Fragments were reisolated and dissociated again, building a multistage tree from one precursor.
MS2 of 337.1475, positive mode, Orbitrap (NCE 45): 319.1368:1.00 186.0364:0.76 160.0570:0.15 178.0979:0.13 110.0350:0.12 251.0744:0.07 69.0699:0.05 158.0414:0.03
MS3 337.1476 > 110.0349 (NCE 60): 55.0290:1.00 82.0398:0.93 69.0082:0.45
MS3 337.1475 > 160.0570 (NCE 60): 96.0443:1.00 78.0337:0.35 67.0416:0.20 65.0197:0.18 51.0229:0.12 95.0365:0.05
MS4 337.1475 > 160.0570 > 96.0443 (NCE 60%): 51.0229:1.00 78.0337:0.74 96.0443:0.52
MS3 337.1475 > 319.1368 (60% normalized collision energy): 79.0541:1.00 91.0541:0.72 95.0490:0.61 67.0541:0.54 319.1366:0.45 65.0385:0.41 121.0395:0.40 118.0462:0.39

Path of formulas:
C16H19F2N4O2+ -(C12H15F2NO)-> C4H4N3O+
C16H19F2N4O2+ -(C9H11N3O)-> C7H8F2NO+ -(C2H2F2)-> C5H6NO+
C16H19F2N4O2+ -(H2O)-> C16H17F2N4O+
1. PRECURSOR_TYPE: [M+H]+
2. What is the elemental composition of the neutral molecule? C16H18F2N4O2
3. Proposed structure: O=C(Nc1cc(C2CCCC2)[nH]n1)c1ccc(OCC(F)F)nc1
